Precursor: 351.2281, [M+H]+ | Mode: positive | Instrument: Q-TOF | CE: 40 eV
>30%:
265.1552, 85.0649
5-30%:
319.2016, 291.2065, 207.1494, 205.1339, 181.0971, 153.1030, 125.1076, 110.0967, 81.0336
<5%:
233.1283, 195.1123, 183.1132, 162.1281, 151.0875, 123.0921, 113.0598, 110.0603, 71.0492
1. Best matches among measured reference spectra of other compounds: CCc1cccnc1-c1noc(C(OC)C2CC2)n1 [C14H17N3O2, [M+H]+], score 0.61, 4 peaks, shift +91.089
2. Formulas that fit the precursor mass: C19H30N2O4 (+0.8 ppm), C17H32F2N2OS (+1.4 ppm), C16H31FN2O5 (-2.5 ppm), C22H29F3 (-3.7 ppm), C17H29F3N2O2 (+7.7 ppm); 26 CHNOPSFCl formulas within 10 ppm
3. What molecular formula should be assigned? C19H30N2O4
4. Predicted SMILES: COC(C(=O)N1CC2CCCN(C(=O)C(OC)C3CC3)C2C1)C1CC1
